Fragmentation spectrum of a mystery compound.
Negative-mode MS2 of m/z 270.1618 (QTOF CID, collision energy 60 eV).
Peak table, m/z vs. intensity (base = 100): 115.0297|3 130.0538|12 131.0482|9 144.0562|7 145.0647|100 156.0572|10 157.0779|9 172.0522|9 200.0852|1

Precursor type [M-H]-; M(neutral) = 270.1618 + 1.0073 = 271.1691 Da.
10 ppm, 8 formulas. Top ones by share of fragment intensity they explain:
C16H21N3O +2.3 ppm, 100%
C11H21F4N3 +7.1 ppm, 74%
C9H18FN9 +8.0 ppm, 86%
Second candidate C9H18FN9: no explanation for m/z 200.0852. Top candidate C16H21N3O: C11H10N3O-.
Chosen: C16H21N3O. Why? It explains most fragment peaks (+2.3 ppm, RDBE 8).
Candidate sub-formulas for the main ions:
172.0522 C9H6N3O-, loss of C7H14
156.0572 C9H6N3-, loss of C7H14O
144.0562 C8H6N3-, loss of C8H14O
130.0538 C8H6N2-, loss of C8H14NO
115.0297 C7H3N2-, loss of C9H17NO
Portions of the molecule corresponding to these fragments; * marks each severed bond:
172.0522 *C(=O)Nc1ccc2[nH]c(C)nc2c1
144.0562 *Nc1ccc2[nH]c(C)nc2c1
130.0538 *c1ccc2[nH]c(C)nc2c1
115.0297 *c1ccc2[nH]c(*)nc2c1
The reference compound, O=C(CCC1CCCC1)Nc1ccc2[nH]c(C)nc2c1, has the formula C16H21N3O.
